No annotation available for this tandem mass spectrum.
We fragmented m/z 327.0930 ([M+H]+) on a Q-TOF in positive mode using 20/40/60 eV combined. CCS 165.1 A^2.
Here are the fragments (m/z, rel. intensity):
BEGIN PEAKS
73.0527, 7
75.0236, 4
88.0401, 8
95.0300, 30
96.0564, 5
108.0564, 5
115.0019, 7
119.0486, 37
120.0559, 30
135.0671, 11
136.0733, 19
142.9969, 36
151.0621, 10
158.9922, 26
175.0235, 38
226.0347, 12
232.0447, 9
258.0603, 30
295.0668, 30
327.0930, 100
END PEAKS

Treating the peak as [M+H]+ leaves a neutral of 327.0930 - 1.0073 = 326.0857 Da.
Taking C13H15FN4O3S from the 83 candidates at 10 ppm (+2.6 ppm error, RDBE 8).
Proposed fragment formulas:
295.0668 C12H12FN4O2S+, loss of methanol (CH4O)
258.0603 C11H13FNO3S+, loss of C2H3N3
226.0347 C10H9FNO2S+, loss of C3H7N3O
158.9922 C6H4FO2S+, loss of C7H12N4O
142.9969 C6H4FOS+, loss of C7H12N4O2
120.0559 C6H6N3+, loss of C7H10FNO3S
95.0300 C6H4F+, loss of C7H12N4O3S
The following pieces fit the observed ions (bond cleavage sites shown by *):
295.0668 *C1CC(c2ncn[nH]2)N(S(=O)(=O)c2ccccc2F)C1
258.0603 *C1CC(OC)CN1S(=O)(=O)c1ccccc1F
226.0347 *C1CC(*)N(S(=O)(=O)c2ccccc2F)C1
158.9922 *S(=O)(=O)c1ccccc1F
The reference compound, COC1CC(c2ncn[nH]2)N(S(=O)(=O)c2ccccc2F)C1, has the formula C13H15FN4O3S.
